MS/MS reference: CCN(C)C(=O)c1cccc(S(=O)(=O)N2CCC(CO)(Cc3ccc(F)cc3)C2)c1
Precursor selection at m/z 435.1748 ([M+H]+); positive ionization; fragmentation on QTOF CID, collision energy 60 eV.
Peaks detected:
83.030:9 105.034:12 105.071:7 109.045:100[C7H6F+] 147.066:18 162.092:14 163.099:15[C10H13NO+] 176.088:9[C11H11FN+]
